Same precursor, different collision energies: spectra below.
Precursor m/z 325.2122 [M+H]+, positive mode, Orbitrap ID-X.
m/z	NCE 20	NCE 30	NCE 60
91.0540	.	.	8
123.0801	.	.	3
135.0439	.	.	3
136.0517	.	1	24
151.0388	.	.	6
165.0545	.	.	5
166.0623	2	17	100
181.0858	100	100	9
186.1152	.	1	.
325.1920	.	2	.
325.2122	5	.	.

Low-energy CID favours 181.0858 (C10H13O3+), whereas high-energy CID favours 166.0623 (C9H10O3+).
1. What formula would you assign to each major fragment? 181.0858 C10H13O3+, 166.0623 C9H10O3+, 136.0517 C8H8O2+
2. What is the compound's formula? C17H28N2O4
3. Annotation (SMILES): COc1ccc(CNCCCN2CCOCC2)c(OC)c1OC
4. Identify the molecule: N-[3-(4-morpholinyl)propyl]-N-(2,3,4-trimethoxybenzyl)amine
